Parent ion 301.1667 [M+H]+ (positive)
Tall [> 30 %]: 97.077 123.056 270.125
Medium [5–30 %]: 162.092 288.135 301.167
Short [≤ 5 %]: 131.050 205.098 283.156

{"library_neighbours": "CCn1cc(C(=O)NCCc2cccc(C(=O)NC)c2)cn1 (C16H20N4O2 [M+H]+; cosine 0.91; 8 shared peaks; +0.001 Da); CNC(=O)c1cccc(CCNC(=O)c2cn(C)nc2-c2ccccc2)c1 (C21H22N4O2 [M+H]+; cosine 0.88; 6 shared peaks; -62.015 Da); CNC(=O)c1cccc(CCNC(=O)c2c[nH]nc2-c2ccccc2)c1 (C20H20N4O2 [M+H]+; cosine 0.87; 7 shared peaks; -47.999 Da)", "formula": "C16H20N4O2", "neutral_losses": "CH5N (methylamine) to 270.125", "rdbe": "9", "smiles": "C(=O)(NC)c1cccc(CCNC(=O)c2cn(C)nc2C)c1", "instrument": "Bruker timsTOF Pro 2", "collision_energy": "20 eV", "ccs": "166.7"}
